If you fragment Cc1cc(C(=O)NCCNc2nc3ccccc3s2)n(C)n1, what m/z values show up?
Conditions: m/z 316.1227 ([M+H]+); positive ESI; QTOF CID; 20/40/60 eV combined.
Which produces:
(316.124, 54) (298.112, 5) (220.054, 3) (177.049, 10) (166.098, 71) (151.033, 22) (150.037, 2) (123.056, 100) (122.072, 2) (109.011, 4) (97.076, 3)
Ion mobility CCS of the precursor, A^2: 176.6
